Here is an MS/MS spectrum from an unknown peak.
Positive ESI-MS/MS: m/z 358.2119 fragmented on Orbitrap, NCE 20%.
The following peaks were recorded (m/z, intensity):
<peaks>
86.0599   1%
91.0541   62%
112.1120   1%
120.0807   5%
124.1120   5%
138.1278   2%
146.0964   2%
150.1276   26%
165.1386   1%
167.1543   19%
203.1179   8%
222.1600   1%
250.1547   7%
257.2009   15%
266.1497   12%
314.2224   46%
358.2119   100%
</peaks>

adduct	[M+H]+
neutral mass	357.2052
precursor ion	C20H28N3O3+
fragments	314.2224 C19H28N3O+, 266.1497 C13H20N3O3+, 250.1547 C13H20N3O2+, 203.1179 C12H15N2O+, 167.1543 C10H19N2+, 150.1276 C10H16N+, 120.0807 C8H10N+, 91.0541 C7H7+
neutral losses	CO2 (carbon dioxide) to 314.2224; C7H8 (toluene) to 266.1497
diagnostic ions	91.0541 = benzyl/tropylium
formula	C20H27N3O3
rdbe	9
groups	amide; tertiary amine; carbamate; benzene ring; pyrrolidine
smiles	C(OC(=O)NCC(=O)N1CC(N2CC3CCCC3C2)C1)c1ccccc1
